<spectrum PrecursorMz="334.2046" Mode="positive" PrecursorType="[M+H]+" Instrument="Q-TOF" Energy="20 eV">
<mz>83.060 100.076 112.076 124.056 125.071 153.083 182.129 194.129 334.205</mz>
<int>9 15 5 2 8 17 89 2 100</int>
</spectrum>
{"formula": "C17H24FN5O", "fragments": "182.129 C9H16N3O+, 153.083 C8H10FN2+, 125.071 C6H9N2O+, 100.076 C5H10NO+, 83.060 C4H7N2+", "smiles": "C1CN(C)C(c2cncn2C)C(CNC(C)c2cncc(F)c2)O1"}
